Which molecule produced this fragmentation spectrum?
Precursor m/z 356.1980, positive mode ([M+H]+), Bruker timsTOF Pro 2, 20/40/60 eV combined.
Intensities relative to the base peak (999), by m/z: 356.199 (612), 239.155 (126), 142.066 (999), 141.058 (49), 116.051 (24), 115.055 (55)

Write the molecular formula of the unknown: C20H25N3O3
Annotation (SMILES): CC(=O)N(CC(=O)O)C1CCCN(Cc2cccc3cccnc23)CC1
